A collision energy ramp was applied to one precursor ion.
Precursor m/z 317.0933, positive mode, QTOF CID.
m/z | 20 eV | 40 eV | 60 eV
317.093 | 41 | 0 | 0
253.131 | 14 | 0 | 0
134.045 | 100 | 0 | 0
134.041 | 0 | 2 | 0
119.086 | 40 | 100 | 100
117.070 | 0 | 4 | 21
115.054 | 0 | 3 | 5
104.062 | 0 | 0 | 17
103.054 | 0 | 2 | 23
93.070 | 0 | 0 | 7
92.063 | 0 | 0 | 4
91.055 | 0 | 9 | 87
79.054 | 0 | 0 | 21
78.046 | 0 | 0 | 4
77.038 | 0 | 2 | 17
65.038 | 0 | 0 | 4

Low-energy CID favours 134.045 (C5H7N2NaO+), whereas high-energy CID favours 119.086 (C9H11+).
adduct	[M+Na]+
fragments	134.045 C5H7N2NaO+, 119.086 C9H11+, 117.070 C9H9+, 104.062 C8H8+, 103.054 C8H7+, 91.055 C7H7+, 77.038 C6H5+
formula	C14H18N2O3S
smiles	Cc1ccc(C)c(CS(=O)(=O)C(C)c2nnc(C)o2)c1
